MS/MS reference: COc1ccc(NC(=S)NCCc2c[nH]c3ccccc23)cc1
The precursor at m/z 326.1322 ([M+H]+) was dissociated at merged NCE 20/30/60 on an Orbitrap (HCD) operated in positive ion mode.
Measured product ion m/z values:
mz	int [%]	Ion
77.0381	4	C6H5+
91.0538	3	C7H7+
95.0487	12	C6H7O+
105.0331	8	C7H5O+
105.0444	5
130.0284	8
136.0551	2
138.0710	9
169.0572	10
178.0650	8
196.0752	4
205.0758	9
233.0709	100
